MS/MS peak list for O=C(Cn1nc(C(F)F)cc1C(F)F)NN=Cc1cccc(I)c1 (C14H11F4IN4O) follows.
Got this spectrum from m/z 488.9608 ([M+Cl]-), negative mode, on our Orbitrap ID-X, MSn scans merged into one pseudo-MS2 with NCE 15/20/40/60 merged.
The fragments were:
452.9821 (264), 207.0174 (53), 187.0112 (99), 184.0317 (160), 167.0228 (999), 164.0255 (56), 147.0167 (865), 127.0108 (74), 126.9043 (157), 99.0048 (119), 78.9986 (95), 50.0033 (90)
